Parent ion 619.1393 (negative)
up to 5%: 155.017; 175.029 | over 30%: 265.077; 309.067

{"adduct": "[2M-H]-", "neutral_mass": "310.0736", "formula": "C12H14N4O4S", "smiles": "c1nnc(CNS(=O)(=O)c2ccc(C(=O)O)c(C)c2)n1C", "instrument": "Bruker timsTOF Pro 2", "collision_energy": "20/40/60 eV combined", "ccs": "228.8"}
